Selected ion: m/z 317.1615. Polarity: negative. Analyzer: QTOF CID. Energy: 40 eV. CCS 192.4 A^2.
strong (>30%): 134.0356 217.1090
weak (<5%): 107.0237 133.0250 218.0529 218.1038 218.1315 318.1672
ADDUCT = [M-H]-
NEUTRAL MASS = 318.1692
FRAGMENTS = 217.1090 C11H13N4O-, 134.0356 C6H4N3O-
FORMULA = C16H22N4O3
RDBE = 8
GROUPS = amide, alcohol, pyridine, piperidine, imidazole
SMILES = CC(C)C(O)C(=O)N1CCC(n2c(=O)[nH]c3cccnc32)CC1
